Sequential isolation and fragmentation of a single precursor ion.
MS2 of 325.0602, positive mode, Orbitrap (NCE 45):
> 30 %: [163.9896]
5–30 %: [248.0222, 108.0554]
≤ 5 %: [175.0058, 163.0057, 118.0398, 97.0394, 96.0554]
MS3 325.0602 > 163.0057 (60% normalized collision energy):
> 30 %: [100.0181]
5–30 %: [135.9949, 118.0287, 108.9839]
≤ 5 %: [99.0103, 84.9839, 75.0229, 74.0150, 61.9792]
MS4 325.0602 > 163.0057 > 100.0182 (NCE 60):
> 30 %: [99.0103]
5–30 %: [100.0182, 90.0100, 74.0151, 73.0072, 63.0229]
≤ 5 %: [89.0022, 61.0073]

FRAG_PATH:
C15H10ClN6O+ -(C7H6N4O)-> C8H4ClN2+ -(CH2ClN)-> C7H2N+
Adduct: [M+H]+
Formula: C15H9ClN6O
Smiles: N#Cc1ccc(Cl)c(C(=O)Nc2cnn(-c3ncccn3)c2)c1
Name: 2-chloro-5-cyano-N-[1-(pyrimidin-2-yl)-1H-pyrazol-4-yl]benzamide
